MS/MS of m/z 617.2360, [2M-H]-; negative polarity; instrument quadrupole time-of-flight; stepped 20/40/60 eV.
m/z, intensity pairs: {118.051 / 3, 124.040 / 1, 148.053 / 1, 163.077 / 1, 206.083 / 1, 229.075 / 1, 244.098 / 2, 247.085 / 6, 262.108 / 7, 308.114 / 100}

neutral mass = 309.1212
formula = C15H19NO6
groups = carboxylic acid, amide, alcohol, methoxy, benzene ring
smiles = COc1ccc2c(c1)CC(C(=O)NCC(C)(O)C(=O)O)CO2
